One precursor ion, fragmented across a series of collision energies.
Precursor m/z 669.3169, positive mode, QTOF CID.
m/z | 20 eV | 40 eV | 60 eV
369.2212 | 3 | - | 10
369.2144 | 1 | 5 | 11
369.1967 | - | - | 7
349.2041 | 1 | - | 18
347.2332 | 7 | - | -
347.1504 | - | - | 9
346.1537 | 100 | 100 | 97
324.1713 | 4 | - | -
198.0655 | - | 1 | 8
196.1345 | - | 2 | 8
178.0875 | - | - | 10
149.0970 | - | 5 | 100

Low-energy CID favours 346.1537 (C19H21N3NaO2+), whereas high-energy CID favours 149.0970 (C10H13O+).
{"adduct": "[2M+Na]+", "fragments": "346.1537 C19H21N3NaO2+; 149.0970 C10H13O+", "formula": "C19H21N3O2", "smiles": "COc1ccc(C(C)NC(=O)Cn2cc3ccccc3n2)cc1C"}
